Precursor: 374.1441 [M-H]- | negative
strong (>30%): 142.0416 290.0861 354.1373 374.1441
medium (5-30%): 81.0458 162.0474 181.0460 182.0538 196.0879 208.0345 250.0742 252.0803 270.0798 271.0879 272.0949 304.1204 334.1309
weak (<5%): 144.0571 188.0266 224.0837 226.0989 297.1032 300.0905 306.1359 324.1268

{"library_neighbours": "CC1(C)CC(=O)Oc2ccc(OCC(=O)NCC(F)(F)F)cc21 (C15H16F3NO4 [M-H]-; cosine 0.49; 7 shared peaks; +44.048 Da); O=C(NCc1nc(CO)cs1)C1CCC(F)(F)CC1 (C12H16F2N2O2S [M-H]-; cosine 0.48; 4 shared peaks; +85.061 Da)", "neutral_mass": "375.1507", "formula": "C18H19F2N5O2", "groups": "amide, benzene ring, imidazole, pyrazole", "smiles": "Cc1c(C(=O)Nc2ccc3[nH]c(C(F)F)nc3c2)cnn1C1CCOCC1", "name": "N-[2-(difluoromethyl)-1H-1,3-benzodiazol-5-yl]-5-methyl-1-(oxan-4-yl)-1H-pyrazole-4-carboxamide", "instrument": "Bruker timsTOF Pro 2", "collision_energy": "40 eV", "ccs": "184.6"}
